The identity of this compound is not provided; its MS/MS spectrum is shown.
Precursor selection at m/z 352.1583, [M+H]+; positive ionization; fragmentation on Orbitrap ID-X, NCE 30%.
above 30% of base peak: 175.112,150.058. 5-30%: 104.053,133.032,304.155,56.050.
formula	C18H25NO4S
class	Carboxylic acids and derivatives
smiles	CSCCC(NC(=O)Cc1ccc2c(c1)CCC(C)(C)O2)C(=O)O
